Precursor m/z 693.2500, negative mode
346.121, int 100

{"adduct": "[2M-H]-", "formula": "C17H18FN3O4", "precursor_ion": "C34H35F2N6O8-", "instrument": "Bruker timsTOF Pro 2", "collision_energy": "20 eV", "ccs": "250.4"}
